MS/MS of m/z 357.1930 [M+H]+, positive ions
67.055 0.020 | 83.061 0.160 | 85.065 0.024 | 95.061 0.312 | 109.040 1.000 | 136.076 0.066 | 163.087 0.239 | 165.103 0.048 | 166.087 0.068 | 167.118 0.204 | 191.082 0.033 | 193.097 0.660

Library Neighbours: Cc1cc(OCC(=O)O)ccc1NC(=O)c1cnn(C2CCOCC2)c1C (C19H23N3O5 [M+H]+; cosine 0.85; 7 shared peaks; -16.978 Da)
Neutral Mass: 356.1848
Formula: C19H24N4O3
Fragments: 193.097 C10H13N2O2+, 109.040 C5H5N2O+, 95.061 C5H7N2+
Smiles: Cc1c(C(=O)Nc2ccc3c(c2)N(C)CCO3)cnn1C1CCOCC1
Instrument: Bruker timsTOF Pro 2
Collision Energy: 40 eV
Ccs: 195.8
